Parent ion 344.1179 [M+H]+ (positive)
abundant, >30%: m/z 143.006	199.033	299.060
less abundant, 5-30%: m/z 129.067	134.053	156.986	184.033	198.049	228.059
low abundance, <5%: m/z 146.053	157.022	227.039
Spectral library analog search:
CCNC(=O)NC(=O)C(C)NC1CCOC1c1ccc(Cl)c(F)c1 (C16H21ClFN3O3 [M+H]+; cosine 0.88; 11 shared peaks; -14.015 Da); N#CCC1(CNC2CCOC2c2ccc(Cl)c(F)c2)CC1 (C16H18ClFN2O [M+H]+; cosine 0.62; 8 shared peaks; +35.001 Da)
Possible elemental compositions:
C15H19ClFN3O3 (+2.1 ppm), C10H20Cl2FN7O (+4.6 ppm), C18H15F2N3O2 (-7.6 ppm), C13H19Cl2N7 (+7.9 ppm), C11H15ClFN9O (+9.9 ppm); 70 CHNOPSFCl formulas within 10 ppm
Give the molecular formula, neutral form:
C15H19ClFN3O3
Which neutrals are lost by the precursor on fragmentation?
C2H7N (dimethylamine or ethylamine) to 299.060
Which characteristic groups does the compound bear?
amide, imide, secondary amine, urea, benzene ring, aryl fluoride, aryl chloride
Which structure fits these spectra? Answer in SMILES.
CCNC(=O)NC(=O)CNC1CCOC1c1ccc(Cl)c(F)c1
Instrument:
Bruker timsTOF Pro 2
Collision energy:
stepped 20/40/60 eV
Collision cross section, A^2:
182.9
